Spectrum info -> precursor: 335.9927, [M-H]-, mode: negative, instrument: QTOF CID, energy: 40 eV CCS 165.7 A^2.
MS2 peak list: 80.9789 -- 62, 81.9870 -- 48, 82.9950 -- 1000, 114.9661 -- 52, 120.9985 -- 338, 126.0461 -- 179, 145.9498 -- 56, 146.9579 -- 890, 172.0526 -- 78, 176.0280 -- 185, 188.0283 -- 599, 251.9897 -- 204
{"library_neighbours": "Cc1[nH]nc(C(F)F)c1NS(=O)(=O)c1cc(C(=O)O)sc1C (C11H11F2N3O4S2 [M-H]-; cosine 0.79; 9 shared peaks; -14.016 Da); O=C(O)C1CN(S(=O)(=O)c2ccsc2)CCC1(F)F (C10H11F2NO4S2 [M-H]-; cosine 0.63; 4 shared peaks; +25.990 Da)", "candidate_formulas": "C10H9F2N3O4S2 (-0.8 ppm), C9H7F3N5O2PS (-3.1 ppm), C15H6F3NO3S (-6.1 ppm); 100 CHNOPSFCl formulas within 10 ppm", "formula": "C10H9F2N3O4S2", "fragments": "146.9579 C4H3O2S2-; 126.0461 C5H5FN3-; 80.9789 C4HS-", "smiles": "S(=O)(=O)(Nc1c(C(F)F)n[nH]c1C)c1csc(C(=O)O)c1"}
